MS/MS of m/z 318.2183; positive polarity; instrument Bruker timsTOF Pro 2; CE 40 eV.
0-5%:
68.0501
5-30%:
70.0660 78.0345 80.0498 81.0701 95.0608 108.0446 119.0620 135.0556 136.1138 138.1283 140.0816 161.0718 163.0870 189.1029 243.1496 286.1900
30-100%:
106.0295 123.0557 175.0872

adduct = [M+H]+
formula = C18H27N3O2
smiles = COC1(CN2CCCN(C(=O)c3ccncc3)CC2)CCCC1
name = 1-[(1-methoxycyclopentyl)methyl]-4-(pyridine-4-carbonyl)-1,4-diazepane
